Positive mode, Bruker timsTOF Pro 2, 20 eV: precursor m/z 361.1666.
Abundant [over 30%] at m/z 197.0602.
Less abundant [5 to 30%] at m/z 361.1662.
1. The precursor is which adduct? [M+H]+
2. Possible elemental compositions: C14H20N10S (0.0 ppm), C14H25F4N2O2P (+1.0 ppm), C21H20N4O2 (+1.9 ppm), C13H27F2N2O5P (-9.0 ppm), C11H24N10S2 (-9.3 ppm); 78 CHNOPSFCl formulas within 10 ppm
3. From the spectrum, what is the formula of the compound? C21H20N4O2
4. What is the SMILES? O=C(c1ccc(Oc2ccccc2)cc1)N1CCN(c2ncccn2)CC1
